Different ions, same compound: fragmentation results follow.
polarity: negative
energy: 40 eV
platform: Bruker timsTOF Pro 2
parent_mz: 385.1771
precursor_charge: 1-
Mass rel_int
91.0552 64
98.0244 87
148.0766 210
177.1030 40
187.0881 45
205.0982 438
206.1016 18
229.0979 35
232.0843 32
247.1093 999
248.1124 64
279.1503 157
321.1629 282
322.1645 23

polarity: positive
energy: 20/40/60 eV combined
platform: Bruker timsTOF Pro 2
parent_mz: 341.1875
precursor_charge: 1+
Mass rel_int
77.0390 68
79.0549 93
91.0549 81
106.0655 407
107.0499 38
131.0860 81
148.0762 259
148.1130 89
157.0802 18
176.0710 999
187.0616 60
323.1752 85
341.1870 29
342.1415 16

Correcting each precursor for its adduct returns 340.1789 from 385.1771 as [M+HCOO]-, 340.1802 from 341.1875 as [M+H]+.
1. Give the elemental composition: C20H24N2O3
2. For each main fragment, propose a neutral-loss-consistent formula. from the [M+HCOO]- precursor, 321.1629 C20H21N2O2-, 279.1503 C18H19N2O-, 247.1093 C13H15N2O3-, 205.0982 C11H13N2O2-, 148.0766 C9H10NO-
3. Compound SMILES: CC(=O)Nc1ccc(C)c(C(=O)NC(C)C(O)Cc2ccccc2)c1
